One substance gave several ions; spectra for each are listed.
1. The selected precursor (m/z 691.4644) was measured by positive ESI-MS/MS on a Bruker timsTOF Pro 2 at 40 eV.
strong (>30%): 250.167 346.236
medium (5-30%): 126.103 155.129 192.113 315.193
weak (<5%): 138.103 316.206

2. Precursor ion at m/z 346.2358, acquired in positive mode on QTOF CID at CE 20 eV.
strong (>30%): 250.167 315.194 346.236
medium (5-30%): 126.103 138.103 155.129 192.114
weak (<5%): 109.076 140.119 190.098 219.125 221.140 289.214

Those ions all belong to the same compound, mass 345.2286 from 691.4644 as [2M+H]+; 345.2285 from 346.2358 as [M+H]+.
Q: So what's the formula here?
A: C17H27N7O
Q: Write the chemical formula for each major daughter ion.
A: from the [M+H]+ precursor, 315.194 C16H23N6O+; 250.167 C12H20N5O+; 192.114 C10H14N3O+; 155.129 C7H15N4+; 126.103 C6H12N3+
Q: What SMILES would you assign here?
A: Cc1c(C2C(NCc3nnc(C(C)C)n3C)CC(=O)N2C)cnn1C
